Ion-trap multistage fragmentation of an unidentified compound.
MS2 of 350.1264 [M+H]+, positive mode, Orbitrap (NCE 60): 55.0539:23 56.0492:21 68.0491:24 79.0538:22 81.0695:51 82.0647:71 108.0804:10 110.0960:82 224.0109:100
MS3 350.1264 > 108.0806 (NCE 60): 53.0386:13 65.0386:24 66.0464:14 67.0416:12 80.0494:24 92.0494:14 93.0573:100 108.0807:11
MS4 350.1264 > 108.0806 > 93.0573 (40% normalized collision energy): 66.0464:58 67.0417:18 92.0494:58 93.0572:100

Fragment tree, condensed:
C17H21ClN3O3+ -(C10H11ClN2O3)-> C7H10N+ -(CH3)-> C6H7N+
1. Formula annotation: C17H20ClN3O3
2. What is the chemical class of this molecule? Benzoxazines / Benzoxazinones
3. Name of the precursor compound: Azasetron
4. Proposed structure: CN1C(=O)COc2c(C(=O)NC3CN4CCC3CC4)cc(Cl)cc21
